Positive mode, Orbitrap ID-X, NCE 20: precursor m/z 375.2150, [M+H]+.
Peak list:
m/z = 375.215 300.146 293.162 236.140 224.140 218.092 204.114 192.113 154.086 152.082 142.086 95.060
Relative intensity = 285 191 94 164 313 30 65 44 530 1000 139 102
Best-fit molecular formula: C18H26N6O3
Proposed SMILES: CCOc1cc(NCC2CC(=O)N(CCOC)C2c2cnn(C)c2)ncn1
